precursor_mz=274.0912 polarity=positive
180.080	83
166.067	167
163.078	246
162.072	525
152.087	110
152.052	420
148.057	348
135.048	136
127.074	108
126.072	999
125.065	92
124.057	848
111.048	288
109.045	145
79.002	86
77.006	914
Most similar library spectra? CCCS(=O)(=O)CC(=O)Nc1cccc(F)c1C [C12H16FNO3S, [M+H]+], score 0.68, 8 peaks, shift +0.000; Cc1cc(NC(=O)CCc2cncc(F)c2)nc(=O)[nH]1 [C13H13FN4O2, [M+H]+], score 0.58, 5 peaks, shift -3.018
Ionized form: [M+H]+
Which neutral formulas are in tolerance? C12H16FNO3S (+1.6 ppm), C7H20ClN5S2 (-3.4 ppm), C6H17FN5O2PS (+5.4 ppm), C9H14F3NO5 (+5.6 ppm); 26 CHNOPSFCl formulas within 10 ppm
Which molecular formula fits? C12H16FNO3S
Identify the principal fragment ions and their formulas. 162.072 C10H9FN+; 152.052 C8H7FNO+; 126.072 C7H9FN+; 124.057 C7H7FN+; 77.006 C2H5OS+
Elucidated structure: CCS(=O)(=O)C(C)C(=O)Nc1cc(F)ccc1C
MS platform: Bruker timsTOF Pro 2
CE: 40 eV
Collision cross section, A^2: 156.0
